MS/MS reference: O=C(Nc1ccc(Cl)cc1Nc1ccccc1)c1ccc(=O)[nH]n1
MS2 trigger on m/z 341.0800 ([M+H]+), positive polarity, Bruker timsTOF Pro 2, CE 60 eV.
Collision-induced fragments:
Product m/z = 95.0247 123.0195 167.0738 168.0721 203.0380 205.0767 217.0538 218.0840 230.0840 231.0921 240.0456 265.0535
Abund = 63 26 56 25 54 70 48 29 25 70 92 100
assignment = [C4H3N2O+] [C5H3N2O2+] [C12H9N+] - - - [C12H10ClN2+] - - - - -
Collision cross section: 180.6
